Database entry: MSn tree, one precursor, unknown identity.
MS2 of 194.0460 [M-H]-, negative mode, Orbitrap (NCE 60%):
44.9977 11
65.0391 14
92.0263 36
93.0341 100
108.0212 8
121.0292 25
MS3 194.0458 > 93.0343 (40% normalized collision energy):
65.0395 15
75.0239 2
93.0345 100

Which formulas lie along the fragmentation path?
C9H8NO4- -(C3H3NO3)-> C6H5O-
Formula: C9H9NO4
Class: Benzene and substituted derivatives / Benzoic acids and derivatives
Smiles: c1ccc(O)cc1C(=O)NCC(=O)O
Name: 3-hydroxyhippuric acid
